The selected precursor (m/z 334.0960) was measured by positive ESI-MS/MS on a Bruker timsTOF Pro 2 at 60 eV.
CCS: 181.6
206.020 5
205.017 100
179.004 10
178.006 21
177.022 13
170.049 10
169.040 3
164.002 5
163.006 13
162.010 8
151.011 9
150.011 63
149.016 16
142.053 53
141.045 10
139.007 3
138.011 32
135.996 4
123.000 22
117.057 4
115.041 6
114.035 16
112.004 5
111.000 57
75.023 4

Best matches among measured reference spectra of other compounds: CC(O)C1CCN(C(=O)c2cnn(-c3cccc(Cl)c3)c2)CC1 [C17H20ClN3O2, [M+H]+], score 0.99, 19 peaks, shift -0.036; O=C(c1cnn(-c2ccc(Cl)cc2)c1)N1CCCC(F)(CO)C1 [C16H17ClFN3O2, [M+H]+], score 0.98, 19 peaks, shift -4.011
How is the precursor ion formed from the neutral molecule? [M+H]+
Computed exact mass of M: 333.0880
What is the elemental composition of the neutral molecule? C16H16ClN3O3
Peak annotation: 205.017 C10H6ClN2O+, 177.022 C9H6ClN2+, 162.010 C9H5ClN+, 142.053 C9H6N2+, 141.045 C9H5N2+, 111.000 C6H4Cl+, 75.023 C6H3+
Single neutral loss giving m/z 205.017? C6H11NO2
Enter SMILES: CC(NC(=O)c1cnn(-c2cccc(Cl)c2)c1)(C(=O)O)C1CC1
